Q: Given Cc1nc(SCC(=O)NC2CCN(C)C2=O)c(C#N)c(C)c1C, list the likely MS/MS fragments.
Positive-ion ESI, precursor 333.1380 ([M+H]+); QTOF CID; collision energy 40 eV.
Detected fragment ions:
(118.066, 2)(C8H8N+) (145.077, 9)(C9H9N2+) (147.092, 2)(C9H11N2+) (191.064, 100)(C10H11N2S+) (193.061, 6) (219.059, 5)(C11H11N2OS+)
CCS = 175.9
